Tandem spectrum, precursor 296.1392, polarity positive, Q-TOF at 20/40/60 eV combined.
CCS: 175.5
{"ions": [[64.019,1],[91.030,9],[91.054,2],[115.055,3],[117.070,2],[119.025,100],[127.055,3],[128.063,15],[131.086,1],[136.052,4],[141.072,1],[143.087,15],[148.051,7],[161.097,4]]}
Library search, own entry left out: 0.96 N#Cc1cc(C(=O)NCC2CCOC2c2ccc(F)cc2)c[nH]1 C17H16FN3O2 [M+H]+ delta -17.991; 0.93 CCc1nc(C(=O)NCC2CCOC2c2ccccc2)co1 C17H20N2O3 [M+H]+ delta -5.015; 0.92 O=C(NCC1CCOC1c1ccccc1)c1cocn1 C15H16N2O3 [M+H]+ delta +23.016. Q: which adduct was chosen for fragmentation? [M+H]+. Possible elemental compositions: C17H17N3O2 (-0.5 ppm), C14H21ClF3N (+1.6 ppm), C10H17N9S (-2.8 ppm), C16H22ClNO2 (-6.7 ppm), C15H16F3N3 (+7.8 ppm); 24 CHNOPSFCl formulas within 10 ppm. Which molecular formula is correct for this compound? C17H17N3O2. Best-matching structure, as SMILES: N#Cc1cc(C(=O)NCC2CCOC2c2ccccc2)c[nH]1. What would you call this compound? 5-cyano-N-{[(2S,3R)-2-phenyloxolan-3-yl]methyl}-1H-pyrrole-3-carboxamide.
